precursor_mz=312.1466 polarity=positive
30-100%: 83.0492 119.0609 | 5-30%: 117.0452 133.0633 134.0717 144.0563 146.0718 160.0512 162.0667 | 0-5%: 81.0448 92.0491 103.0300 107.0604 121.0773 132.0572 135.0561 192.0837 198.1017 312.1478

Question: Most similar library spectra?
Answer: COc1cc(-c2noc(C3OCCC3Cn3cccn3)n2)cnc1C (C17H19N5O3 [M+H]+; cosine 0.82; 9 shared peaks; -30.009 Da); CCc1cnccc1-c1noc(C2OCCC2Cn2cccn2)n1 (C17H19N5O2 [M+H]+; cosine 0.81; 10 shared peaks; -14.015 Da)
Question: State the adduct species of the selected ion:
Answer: [M+H]+
Question: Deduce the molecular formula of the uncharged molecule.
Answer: C16H17N5O2
Question: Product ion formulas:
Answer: 162.0667 C8H8N3O+, 160.0512 C8H6N3O+, 146.0718 C8H8N3+, 144.0563 C8H6N3+, 134.0717 C7H8N3+, 119.0609 C7H7N2+, 117.0452 C7H5N2+, 83.0492 C5H7O+
Question: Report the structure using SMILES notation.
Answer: Cc1ncccc1-c1noc(C2OCCC2Cn2cccn2)n1
Question: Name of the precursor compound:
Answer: 2-methyl-3-{5-[(2S,3S)-3-[(1H-pyrazol-1-yl)methyl]oxolan-2-yl]-1,2,4-oxadiazol-3-yl}pyridine
Question: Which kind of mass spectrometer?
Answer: Bruker timsTOF Pro 2
Question: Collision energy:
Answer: 40 eV
Question: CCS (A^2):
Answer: 172.8
